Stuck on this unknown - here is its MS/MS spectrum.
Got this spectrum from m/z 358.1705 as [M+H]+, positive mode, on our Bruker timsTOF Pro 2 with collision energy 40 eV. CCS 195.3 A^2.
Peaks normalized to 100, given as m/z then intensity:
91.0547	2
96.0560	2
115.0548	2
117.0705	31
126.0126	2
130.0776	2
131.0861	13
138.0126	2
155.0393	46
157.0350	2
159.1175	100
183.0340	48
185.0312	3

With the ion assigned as [M+H]+, the free molecule has mass 358.1705 - 1.0073 = 357.1632.
Entry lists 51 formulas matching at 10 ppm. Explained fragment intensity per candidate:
C18H23N5OS +2.5 ppm, 99%
C14H23N5O6 -4.5 ppm, 100%
C17H27NO5S +6.2 ppm, 100%
Explained-intensity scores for C18H23N5OS and C14H23N5O6 are indistinguishable; the molecular formula is C18H23N5OS (+2.5 ppm, RDBE 10).
Given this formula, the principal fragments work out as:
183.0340 C6H7N4OS+, loss of C12H17N
159.1175 C12H15+, loss of C6H9N5OS
155.0393 C5H7N4S+, loss of C13H17NO
131.0861 C10H11+, loss of C8H13N5OS
117.0705 C9H9+, loss of C9H15N5OS
Bond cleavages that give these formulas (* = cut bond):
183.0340 *C(=O)CSc1nc(N)cc(N)n1
159.1175 *C(C)c1ccc2c(c1)CCCC2
155.0393 *CSc1nc(N)cc(N)n1
131.0861 *c1ccc2c(c1)CCCC2
It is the C18H23N5OS compound drawn as CC(NC(=O)CSc1nc(N)cc(N)n1)c1ccc2c(c1)CCCC2.
